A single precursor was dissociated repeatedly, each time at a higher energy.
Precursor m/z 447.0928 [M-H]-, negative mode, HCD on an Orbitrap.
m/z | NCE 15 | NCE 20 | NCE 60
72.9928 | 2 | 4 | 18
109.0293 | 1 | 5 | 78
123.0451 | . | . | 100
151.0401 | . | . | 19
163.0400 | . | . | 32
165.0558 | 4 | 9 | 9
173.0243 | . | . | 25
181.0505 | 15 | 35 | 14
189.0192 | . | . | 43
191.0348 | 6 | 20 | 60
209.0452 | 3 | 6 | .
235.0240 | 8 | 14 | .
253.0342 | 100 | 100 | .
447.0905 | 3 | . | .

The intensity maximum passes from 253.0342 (C11H9O7-) at low energy to 123.0451 (C7H7O2-) at high energy.
- Product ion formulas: 253.0342 C11H9O7-, 235.0240 C11H7O6-, 191.0348 C10H7O4-, 189.0192 C10H5O4-, 181.0505 C9H9O4-, 173.0243 C10H5O3-, 163.0400 C9H7O3-, 151.0401 C8H7O3-
- MolecularFormula: C21H20O11
- Exam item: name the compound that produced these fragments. Cimicifugic acid B
- Predicted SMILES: COc1ccc(C=CC(=O)OC(C(=O)O)C(O)(Cc2ccc(O)c(O)c2)C(=O)O)cc1O
- Genus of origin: Actaea
